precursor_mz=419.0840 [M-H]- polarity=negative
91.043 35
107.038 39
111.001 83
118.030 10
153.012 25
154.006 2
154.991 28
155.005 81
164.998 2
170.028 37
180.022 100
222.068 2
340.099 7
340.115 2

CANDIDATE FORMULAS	C20H21ClN2O4S (+0.5 ppm), C18H14F6N2O3 (+1.0 ppm), C17H16N4O9 (-1.1 ppm); 268 CHNOPSFCl formulas within 10 ppm
FORMULA	C20H21ClN2O4S
PRECURSOR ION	C20H20ClN2O4S-
SMILES	c1cc(C(=O)N2CCCC(C(=O)Nc3ccc(S(C)(=O)=O)cc3)C2)ccc1Cl
NAME	1-(4-chlorobenzoyl)-N-(4-methanesulfonylphenyl)piperidine-3-carboxamide
INSTRUMENT	Bruker timsTOF Pro 2
COLLISION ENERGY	60 eV
CCS	202.2
